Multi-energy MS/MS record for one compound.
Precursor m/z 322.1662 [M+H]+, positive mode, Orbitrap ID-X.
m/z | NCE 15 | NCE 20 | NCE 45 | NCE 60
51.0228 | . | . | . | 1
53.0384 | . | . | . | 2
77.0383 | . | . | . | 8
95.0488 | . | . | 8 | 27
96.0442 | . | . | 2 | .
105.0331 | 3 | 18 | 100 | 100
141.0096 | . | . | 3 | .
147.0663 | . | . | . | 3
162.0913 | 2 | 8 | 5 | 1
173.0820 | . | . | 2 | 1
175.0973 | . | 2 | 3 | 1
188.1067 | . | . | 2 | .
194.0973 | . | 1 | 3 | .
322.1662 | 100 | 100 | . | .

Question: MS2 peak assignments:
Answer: 95.0488 C6H7O+
Question: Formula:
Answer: C18H19N5O
Question: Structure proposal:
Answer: c1ccccc1C(=O)N1CCCN(c2ncnc3[nH]ccc23)CC1
